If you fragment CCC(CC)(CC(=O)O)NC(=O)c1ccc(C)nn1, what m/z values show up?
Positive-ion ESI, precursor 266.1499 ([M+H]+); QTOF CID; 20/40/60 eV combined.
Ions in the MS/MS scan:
Strong	121.0401 [C6H5N2O+]	138.0665 [C6H8N3O+]
Medium	83.0862 [C6H11+]	93.0453 [C5H5N2+]	111.0807 [C7H11O+]	139.0647 [C7H9NO2+]	206.1290 [C11H16N3O+]
Weak	95.0612 [C5H7N2+]
CCS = 161.6
